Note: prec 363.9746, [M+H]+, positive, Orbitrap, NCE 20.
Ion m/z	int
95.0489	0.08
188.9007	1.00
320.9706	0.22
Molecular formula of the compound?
C14H10BrN3O2S
Assign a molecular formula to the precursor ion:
C14H11BrN3O2S+
MS2 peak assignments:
188.9007 C5H2BrOS+
What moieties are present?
amide; benzene ring; thiophene; aryl bromide
Structure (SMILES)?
c1cc(Br)sc1C(=O)Nc1nnc(-c2ccc(C)cc2)o1
So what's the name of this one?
KKL-10
